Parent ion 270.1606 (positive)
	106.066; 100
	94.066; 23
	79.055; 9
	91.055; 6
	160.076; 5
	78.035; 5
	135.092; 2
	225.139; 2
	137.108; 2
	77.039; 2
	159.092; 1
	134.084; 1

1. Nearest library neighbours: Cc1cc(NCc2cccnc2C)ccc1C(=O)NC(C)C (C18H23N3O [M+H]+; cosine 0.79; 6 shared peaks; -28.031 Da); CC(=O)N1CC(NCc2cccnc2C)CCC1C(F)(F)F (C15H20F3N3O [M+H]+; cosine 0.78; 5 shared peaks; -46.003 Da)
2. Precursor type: [M+H]+
3. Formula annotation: C16H19N3O
4. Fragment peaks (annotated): 106.066 C7H8N+, 94.066 C6H8N+, 79.055 C6H7+
5. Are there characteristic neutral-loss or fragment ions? 91.055 = benzyl/tropylium
6. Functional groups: amide; primary amine; benzene ring; pyridine
7. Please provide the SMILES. CN(CCc1ccccn1)C(=O)C(N)c1ccccc1
8. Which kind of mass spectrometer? Bruker timsTOF Pro 2
9. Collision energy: 40 eV
10. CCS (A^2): 163.4
